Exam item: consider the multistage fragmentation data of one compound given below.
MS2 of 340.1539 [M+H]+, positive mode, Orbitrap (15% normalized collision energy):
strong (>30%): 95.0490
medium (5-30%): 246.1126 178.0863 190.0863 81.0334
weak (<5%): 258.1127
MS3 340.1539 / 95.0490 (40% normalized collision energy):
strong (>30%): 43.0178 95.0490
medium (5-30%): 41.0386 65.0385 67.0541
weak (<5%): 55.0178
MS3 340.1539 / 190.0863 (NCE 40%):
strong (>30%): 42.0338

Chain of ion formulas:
C20H22NO4+, minus C14H15NO3 gives C6H7O+
C20H22NO4+, minus C9H10O2 gives C11H12NO2+
1. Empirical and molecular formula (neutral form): C20H21NO4
2. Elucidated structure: Cc1cccc(OCC(=O)N(Cc2ccco2)Cc2ccc(C)o2)c1
